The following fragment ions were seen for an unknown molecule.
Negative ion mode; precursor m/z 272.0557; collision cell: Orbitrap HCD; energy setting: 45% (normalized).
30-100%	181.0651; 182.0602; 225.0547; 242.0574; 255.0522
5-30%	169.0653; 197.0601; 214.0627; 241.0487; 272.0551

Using [M-H]-, the arithmetic 272.0557 + 1.0073 gives 273.0630 Da for M.
Note: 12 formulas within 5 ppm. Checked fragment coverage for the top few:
C7H14ClF2N5S +1.2 ppm, 43%
C12H13F2NO2S -1.9 ppm, 52%
C15H12FNOS +2.2 ppm, 49%
C14H11NO5 -2.7 ppm, 95%
C6H13ClFN5O4 -3.8 ppm, 87%
The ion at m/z 255.0522 discriminates the candidates: C14H11NO5 gives C14H9NO4-, while C6H13ClFN5O4 offers no subformula.
On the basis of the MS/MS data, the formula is C14H11NO5 (-2.7 ppm; 10 rings and double bonds).
Going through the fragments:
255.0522 C14H9NO4-, loss of HO
242.0574 C14H10O4-, loss of nitric oxide (NO)
241.0487 C14H9O4-, loss of HNO
225.0547 C14H9O3-, loss of HNO2
181.0651 C13H9O-, loss of CHNO4
Thus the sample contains Tolcapone (C14H11NO5), drawn as Cc1ccc(C(=O)c2cc(O)c(O)c([N+](=O)[O-])c2)cc1.
So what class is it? Benzene and substituted derivatives / Benzophenones
